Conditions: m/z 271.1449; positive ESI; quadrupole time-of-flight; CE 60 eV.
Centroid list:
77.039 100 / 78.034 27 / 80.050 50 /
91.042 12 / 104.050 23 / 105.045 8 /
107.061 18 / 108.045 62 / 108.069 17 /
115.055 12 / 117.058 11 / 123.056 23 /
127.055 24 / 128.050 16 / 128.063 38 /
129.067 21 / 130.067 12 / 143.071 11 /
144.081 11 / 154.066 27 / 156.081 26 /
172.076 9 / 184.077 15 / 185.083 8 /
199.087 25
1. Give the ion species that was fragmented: [M+H]+
2. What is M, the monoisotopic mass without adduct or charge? 270.1368
3. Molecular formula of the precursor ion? C16H19N2O2+
4. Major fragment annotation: 154.066 C11H8N+; 108.045 C6H6NO+; 80.050 C5H6N+; 78.034 C5H4N+; 77.039 C6H5+
5. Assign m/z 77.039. C6H5+
6. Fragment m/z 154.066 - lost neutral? C5H11NO2
7. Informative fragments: 77.039 = phenyl
8. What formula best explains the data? C16H18N2O2
9. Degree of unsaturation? 9
10. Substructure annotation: amide; benzene ring; pyridine
11. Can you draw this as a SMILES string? O=C(NCc1ccc(Oc2ccccc2)nc1)C(C)C
